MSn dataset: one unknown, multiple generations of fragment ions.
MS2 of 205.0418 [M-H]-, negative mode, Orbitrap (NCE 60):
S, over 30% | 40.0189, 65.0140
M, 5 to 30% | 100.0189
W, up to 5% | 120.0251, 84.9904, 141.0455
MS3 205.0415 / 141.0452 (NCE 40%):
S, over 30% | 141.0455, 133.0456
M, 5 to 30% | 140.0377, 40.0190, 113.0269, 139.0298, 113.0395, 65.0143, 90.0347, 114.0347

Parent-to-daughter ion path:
C10H6FN2O2-, minus CHFO2 gives C9H5N2-
Candidate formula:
C10H7FN2O2
Structure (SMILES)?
c1(C(=O)O)cc(-c2ccc(F)cc2)n[nH]1
